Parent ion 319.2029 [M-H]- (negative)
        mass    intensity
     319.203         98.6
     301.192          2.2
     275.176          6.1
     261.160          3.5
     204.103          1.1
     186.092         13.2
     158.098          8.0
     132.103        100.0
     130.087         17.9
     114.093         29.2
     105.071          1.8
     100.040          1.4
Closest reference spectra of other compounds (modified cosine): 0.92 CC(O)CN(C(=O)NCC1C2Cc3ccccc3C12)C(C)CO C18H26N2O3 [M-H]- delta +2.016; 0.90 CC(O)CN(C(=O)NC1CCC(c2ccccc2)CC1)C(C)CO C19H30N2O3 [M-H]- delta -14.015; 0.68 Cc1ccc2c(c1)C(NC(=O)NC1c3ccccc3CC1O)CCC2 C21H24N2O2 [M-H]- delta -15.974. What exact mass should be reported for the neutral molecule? 320.2100. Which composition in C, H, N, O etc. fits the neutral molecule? C18H28N2O3. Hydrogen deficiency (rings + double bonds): 6. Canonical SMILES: Cc1ccc2c(c1)C(NC(=O)N(CC(C)O)C(C)CO)CCC2. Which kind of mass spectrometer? Bruker timsTOF Pro 2. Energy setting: 20 eV. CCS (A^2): 181.0.
